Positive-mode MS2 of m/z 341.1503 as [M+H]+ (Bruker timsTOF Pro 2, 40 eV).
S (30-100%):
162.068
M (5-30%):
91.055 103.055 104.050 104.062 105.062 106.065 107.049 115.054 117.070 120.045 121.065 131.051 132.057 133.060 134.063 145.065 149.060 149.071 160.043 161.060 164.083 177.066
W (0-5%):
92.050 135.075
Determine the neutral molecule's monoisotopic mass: 340.1423. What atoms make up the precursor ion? C19H21N2O4+. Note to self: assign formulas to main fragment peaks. 162.068 C10H10O2+, 149.071 C8H9N2O+, 132.057 C9H8O+. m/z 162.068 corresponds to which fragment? C10H10O2+. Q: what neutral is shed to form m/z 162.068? C9H11N2O2. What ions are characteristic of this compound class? 91.055 = benzyl/tropylium. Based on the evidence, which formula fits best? C19H20N2O4. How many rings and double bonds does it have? 11. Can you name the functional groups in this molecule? amide; methoxy; benzene ring. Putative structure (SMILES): C=CCc1ccc(OCC(=O)Nc2cccc(C(N)=O)c2)c(OC)c1.
